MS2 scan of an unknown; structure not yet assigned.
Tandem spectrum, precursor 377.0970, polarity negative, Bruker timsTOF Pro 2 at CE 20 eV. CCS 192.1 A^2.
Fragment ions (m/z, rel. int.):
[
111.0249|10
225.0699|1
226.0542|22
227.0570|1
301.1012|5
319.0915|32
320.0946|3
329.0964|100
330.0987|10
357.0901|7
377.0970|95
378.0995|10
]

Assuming [M-H]-, subtracting the adduct gives 377.0970 + 1.0073 = 378.1043 Da for the neutral.
Formula: C18H19FN2O4S, -1.8 ppm, RDBE 10 (one of 156 candidates at 10 ppm).
Proposed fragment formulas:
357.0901 C18H17N2O4S-, loss of hydrogen fluoride (FH)
329.0964 C17H17N2O3S-, loss of CHFO
319.0915 C16H16FN2O2S-, loss of C2H2O2
301.1012 C16H17N2O2S-, loss of C2HFO2
111.0249 C6H4FO-, loss of C12H14N2O3S
This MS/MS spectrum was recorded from c1(OCC(=O)Nc2ccc(S(=O)(=O)N3CCCC3)cc2)ccccc1F, which has the formula C18H19FN2O4S.
